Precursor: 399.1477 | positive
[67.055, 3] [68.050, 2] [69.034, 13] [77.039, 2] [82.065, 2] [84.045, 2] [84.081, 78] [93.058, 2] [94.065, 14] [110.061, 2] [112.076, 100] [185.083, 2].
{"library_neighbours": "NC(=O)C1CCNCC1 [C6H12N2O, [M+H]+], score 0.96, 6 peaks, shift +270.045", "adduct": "[M+H]+", "formula": "C22H23ClN2O3", "precursor_ion": "C22H24ClN2O3+", "fragments": "112.076 C6H10NO+, 94.065 C6H8N+, 84.081 C5H10N+, 69.034 C4H5O+, 67.055 C5H7+", "smiles": "O=C(Nc1ccccc1Oc1ccccc1Cl)C1CCN(C(=O)C2CC2)CC1", "instrument": "Bruker timsTOF Pro 2", "collision_energy": "60 eV", "ccs": "191.8"}
